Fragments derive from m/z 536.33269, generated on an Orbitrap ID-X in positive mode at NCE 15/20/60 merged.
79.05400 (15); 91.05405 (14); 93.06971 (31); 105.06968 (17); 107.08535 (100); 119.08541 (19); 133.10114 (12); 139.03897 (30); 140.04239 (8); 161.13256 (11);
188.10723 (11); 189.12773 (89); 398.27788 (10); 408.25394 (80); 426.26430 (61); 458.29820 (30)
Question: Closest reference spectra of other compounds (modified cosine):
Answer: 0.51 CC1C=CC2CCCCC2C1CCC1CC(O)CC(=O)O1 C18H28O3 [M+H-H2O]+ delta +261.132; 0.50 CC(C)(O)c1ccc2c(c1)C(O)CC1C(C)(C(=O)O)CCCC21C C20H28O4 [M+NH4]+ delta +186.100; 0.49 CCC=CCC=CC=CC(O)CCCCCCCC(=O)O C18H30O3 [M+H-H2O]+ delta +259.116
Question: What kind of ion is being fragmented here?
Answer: [M+NH4]+
Question: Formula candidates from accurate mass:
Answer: C28H42N2O7 (-0.7 ppm), C25H42F3N4O2P (-1.7 ppm), C20H48FN6O2PS2 (-2.5 ppm), C20H40FN10O3P (-3.4 ppm); 91 CHNOPSFCl formulas within 5 ppm
Question: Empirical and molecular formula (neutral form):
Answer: C28H42N2O7
Question: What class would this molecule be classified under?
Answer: Macrolactams
Question: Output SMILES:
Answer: c1c(O)cc2cc1CC(C)CC(OC)C(O)C(C)C=C(C)C(OC(N)=O)C(OC)CCC=C(C)C(=O)N2
